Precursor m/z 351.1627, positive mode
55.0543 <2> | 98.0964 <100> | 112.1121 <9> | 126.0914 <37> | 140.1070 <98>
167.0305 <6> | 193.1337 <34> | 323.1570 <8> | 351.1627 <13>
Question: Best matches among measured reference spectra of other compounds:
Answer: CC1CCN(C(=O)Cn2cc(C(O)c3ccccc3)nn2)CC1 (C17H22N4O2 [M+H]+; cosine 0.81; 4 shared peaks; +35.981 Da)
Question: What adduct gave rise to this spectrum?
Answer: [M+H]+
Question: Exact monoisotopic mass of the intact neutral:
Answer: 350.1554
Question: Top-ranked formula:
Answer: C17H20F2N4O2
Question: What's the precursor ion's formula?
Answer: C17H21F2N4O2+
Question: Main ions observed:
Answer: 140.1070 C8H14NO+, 126.0914 C7H12NO+, 98.0964 C6H12N+
Question: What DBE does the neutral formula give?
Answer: 9
Question: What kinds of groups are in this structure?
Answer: amide, benzene ring, piperidine, aryl fluoride
Question: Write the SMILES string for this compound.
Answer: CC1CCCCN1C(=O)Cn1cc(COc2cc(F)cc(F)c2)nn1
Question: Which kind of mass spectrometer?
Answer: Orbitrap ID-X
Question: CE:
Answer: NCE 20
